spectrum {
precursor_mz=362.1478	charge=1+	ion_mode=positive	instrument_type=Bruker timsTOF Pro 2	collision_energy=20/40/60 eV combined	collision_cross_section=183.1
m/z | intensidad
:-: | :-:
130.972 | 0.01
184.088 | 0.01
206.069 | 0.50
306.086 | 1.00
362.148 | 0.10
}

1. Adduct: [M+Na]+
2. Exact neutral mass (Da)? 339.1583
3. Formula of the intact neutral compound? C19H21N3O3
4. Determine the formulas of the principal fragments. 306.086 C15H13N3NaO3+; 206.069 C11H9N3Na+
5. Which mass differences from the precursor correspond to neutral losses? C4H8 (butene) to 306.086
6. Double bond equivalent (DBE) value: 11
7. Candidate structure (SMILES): CC(C)(C)OC(=O)CCc1nc(Cc2cccc3cccnc23)no1
